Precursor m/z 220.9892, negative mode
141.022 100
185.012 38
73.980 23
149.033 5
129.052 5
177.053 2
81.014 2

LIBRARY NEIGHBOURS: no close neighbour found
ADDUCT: [M+Cl]-
NEUTRAL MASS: 186.0196
FORMULA: C7H7ClN2O2
FRAGMENTS: 185.012 C7H6ClN2O2-; 141.022 C6H6ClN2-
SMILES: C1CC1c1[nH]nc(C(=O)O)c1Cl
NAME: 4-chloro-3-cyclopropyl-1H-pyrazole-5-carboxylic acid
INSTRUMENT: Orbitrap ID-X, MSn scans merged into one pseudo-MS2
COLLISION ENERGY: merged NCE 15/20/40/60
